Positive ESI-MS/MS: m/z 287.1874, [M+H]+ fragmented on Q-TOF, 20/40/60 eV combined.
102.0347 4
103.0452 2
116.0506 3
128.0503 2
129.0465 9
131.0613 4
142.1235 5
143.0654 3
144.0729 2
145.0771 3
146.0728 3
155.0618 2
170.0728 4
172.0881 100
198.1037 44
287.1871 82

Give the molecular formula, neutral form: C16H22N4O. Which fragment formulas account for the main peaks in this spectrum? 198.1037 C12H12N3+, 172.0881 C10H10N3+, 170.0728 C10H8N3+, 142.1235 C8H16NO+, 131.0613 C8H7N2+, 129.0465 C8H5N2+. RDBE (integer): 8. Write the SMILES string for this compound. CCC(O)CN1CCN(c2nncc3ccccc23)CC1. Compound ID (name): 1-[4-(phthalazin-1-yl)piperazin-1-yl]butan-2-ol.
